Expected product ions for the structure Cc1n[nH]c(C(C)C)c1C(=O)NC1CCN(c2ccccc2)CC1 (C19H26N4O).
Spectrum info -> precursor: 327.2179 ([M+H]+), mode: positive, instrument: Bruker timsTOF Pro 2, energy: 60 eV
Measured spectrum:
77.0390 5 (C6H5+), 79.0552 5 (C6H7+), 80.0500 4 (C5H6N+), 83.0609 28 (C4H7N2+), 92.0501 10 (C6H6N+), 95.0608 29 (C5H7N2+), 104.0499 4 (C7H6N+), 106.0657 18 (C7H8N+), 107.0622 8 (C6H7N2+), 108.0685 11 (C6H8N2+), 109.0404 6 (C5H5N2O+), 123.0556 54 (C6H7N2O+), 123.0920 26 (C7H11N2+), 132.0816 6 (C9H10N+), 133.0766 22 (C8H9N2+), 135.0557 32 (C7H7N2O+), 136.0634 42 (C7H8N2O+), 149.0713 4 (C8H9N2O+), 151.0870 100 (C8H11N2O+), 160.1124 11 (C11H14N+)
Ion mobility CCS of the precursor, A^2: 182.9
